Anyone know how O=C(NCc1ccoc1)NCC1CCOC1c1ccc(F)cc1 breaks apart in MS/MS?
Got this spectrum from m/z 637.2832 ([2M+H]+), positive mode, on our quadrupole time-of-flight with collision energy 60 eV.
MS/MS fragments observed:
Mass	Relative intensity	assignment
96.0452	24
122.0229	47	C6H4NO2+
151.0514	62
161.0761	100	C11H10F+
167.1180	89	C9H15N2O+
